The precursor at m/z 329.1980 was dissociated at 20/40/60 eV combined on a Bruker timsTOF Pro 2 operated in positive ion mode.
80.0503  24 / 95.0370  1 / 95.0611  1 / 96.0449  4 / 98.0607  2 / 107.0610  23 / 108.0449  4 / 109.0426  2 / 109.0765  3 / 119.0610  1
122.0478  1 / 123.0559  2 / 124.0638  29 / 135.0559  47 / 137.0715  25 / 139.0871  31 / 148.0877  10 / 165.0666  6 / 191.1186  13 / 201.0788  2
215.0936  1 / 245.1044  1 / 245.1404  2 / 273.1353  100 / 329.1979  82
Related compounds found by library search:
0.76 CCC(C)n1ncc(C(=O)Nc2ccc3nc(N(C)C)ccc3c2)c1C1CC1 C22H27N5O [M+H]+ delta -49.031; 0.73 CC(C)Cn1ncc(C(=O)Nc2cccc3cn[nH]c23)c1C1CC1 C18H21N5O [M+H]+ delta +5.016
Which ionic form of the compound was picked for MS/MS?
[M+H]+
What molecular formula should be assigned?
C18H24N4O2
Resolved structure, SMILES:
CCC(C)n1ncc(C(=O)N(C)c2ccc(OC)nc2)c1C1CC1
